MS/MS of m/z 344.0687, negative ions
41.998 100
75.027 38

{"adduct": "[M-H]-", "neutral_mass": "345.0759", "candidate_formulas": "C14H14F3N3O2S (+0.3 ppm), C10H21FN3O3PS2 (+4.0 ppm), C16H15ClF3NO2 (+4.7 ppm); 49 CHNOPSFCl formulas within 5 ppm", "formula": "C14H14F3N3O2S", "precursor_ion": "C14H13F3N3O2S-", "diagnostic_ions": "41.998 = cyanate", "rdbe": "8", "smiles": "CCCSc1nnc(CNC(=O)c2cccc(C(F)(F)F)c2)o1", "instrument": "Orbitrap ID-X", "collision_energy": "NCE 60%"}
